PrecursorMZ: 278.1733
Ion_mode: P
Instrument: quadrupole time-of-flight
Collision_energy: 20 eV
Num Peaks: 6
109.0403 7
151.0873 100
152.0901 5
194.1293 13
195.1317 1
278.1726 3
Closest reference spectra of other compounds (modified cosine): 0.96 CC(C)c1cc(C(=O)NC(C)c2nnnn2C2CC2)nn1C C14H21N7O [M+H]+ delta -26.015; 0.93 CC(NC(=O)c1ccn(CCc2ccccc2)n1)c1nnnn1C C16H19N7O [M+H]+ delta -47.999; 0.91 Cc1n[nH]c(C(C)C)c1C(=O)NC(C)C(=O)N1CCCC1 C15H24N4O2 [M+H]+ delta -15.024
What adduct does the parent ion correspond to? [M+H]+
Molecular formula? C12H19N7O
Which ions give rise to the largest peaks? 194.1293 C10H16N3O+, 151.0873 C8H11N2O+, 109.0403 C5H5N2O+
Identify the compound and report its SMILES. Cc1cc(C(=O)NC(C)c2nnnn2C)nn1C(C)C
